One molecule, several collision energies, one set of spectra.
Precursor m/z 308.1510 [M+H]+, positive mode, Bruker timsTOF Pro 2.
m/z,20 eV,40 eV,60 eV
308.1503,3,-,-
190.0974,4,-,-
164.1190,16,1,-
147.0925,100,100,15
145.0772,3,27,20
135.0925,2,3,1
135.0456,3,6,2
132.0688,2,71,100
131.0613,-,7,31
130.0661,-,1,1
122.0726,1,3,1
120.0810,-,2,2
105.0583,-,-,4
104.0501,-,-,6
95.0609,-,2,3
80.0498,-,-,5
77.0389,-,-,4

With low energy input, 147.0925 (C9H11N2+) is the prominent product ion; with high energy input, 132.0688 (C8H8N2+) is.
- Which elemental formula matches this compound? C17H17N5O
- Translate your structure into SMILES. Cc1ccnc(C(NC(=O)Nc2ccc(C#N)cc2)C2CC2)n1
- Name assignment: 1-(4-cyanophenyl)-3-[cyclopropyl(4-methylpyrimidin-2-yl)methyl]urea
